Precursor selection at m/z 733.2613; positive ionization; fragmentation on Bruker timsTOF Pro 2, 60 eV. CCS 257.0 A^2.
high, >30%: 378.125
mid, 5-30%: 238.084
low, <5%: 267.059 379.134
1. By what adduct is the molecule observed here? [2M+Na]+
2. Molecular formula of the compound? C19H21N3O2S
3. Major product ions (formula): 378.125 C19H21N3NaO2S+, 238.084 C13H13NNaO2+
4. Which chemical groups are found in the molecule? amide, benzene ring, piperidine, thiazole
5. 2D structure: O=C(Nc1nc(C2CC2)cs1)C1CCCN(C(=O)c2ccccc2)C1
